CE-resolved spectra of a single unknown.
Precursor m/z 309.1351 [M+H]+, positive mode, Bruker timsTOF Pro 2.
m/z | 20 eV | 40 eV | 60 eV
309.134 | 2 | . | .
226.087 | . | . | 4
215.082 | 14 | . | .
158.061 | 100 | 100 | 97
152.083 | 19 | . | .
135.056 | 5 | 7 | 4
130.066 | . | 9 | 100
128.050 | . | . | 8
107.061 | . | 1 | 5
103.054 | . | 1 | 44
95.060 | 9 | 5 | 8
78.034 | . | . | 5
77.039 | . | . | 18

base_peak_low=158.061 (C10H8NO+); base_peak_high=130.066 (C9H8N+)
- Annotate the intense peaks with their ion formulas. 215.082 C12H11N2O2+; 158.061 C10H8NO+; 152.083 C7H10N3O+; 130.066 C9H8N+; 77.039 C6H5+
- Best-fit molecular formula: C17H16N4O2
- Suggested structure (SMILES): Cc1[nH]c2ccccc2c1C(=O)NCC(=O)Nc1ccccn1
